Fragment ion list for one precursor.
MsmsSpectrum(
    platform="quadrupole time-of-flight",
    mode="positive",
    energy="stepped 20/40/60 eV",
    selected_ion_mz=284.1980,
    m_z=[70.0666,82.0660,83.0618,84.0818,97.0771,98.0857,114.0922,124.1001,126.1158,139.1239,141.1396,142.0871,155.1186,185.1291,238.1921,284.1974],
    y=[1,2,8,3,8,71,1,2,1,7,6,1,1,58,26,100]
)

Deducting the [M+H]+ adduct from the precursor gives 284.1980 - 1.0073 = 283.1907 Da.
8 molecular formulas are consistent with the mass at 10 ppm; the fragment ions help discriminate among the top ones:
C14H25N3O3 +4.0 ppm, 100%
C12H22FN7 -4.8 ppm, 69%
C8H26N7O2P +7.6 ppm, 86%
Best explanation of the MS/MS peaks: C14H25N3O3 (+4.0 ppm, RDBE 4).
Can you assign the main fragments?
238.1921 C13H24N3O+, loss of formic acid (or H2O + CO) (CH2O2)
185.1291 C9H17N2O2+, loss of C5H9NO
98.0857 C5H10N2+, loss of C9H16NO3
97.0771 C5H9N2+, loss of C9H17NO3
83.0618 C4H7N2+, loss of C10H19NO3
Annotation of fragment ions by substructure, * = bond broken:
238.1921 *C(CC)N1CCN(CC(=O)N2CCCC2)CC1
185.1291 *CN1CCN(C(CC)C(=O)O)CC1
98.0857 *CN1CCN(*)CC1
97.0771 *CN1CCN(*)CC1
So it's CCC(C(=O)O)N1CCN(CC(=O)N2CCCC2)CC1, which fits C14H25N3O3.
